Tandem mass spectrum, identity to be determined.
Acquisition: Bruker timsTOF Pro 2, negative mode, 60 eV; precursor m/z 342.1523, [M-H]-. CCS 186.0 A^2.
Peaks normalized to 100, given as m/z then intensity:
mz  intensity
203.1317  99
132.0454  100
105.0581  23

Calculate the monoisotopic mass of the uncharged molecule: 343.1606. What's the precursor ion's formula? C20H24NO2S-. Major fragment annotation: 203.1317 C13H17NO-, 132.0454 C8H6NO-, 105.0581 C7H7N-. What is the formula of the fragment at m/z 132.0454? C8H6NO-. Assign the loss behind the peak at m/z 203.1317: C7H7OS. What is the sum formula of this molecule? C20H25NO2S. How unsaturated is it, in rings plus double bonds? 9. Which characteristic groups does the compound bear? amide, benzene ring. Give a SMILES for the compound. CCC(C)(C)C(=O)Nc1cccc(CS(=O)Cc2ccccc2)c1.
